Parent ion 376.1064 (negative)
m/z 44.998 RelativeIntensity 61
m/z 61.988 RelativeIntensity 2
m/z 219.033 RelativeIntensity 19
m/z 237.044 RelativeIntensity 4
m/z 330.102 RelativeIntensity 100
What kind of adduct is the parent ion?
[M+HCOO]-
MolecularFormula:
C17H18ClN3O2
Which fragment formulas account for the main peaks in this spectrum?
330.102 C17H17ClN3O2-; 219.033 C11H8ClN2O-
What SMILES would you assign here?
O=C(Cn1cnc(-c2ccc(Cl)cc2)cc1=O)NC1CCCC1
Instrument:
Orbitrap ID-X
Energy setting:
NCE 15%
